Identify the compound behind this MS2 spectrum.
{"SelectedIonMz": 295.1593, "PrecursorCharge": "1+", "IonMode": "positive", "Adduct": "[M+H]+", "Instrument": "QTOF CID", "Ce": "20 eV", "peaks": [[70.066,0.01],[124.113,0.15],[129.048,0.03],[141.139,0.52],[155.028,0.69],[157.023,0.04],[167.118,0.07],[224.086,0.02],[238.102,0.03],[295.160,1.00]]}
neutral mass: 294.1514
precursor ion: C14H23N4OS+
formula: C14H22N4OS
smiles: CNc1snc(C)c1C(=O)NC1CCN(C2CC2)CC1
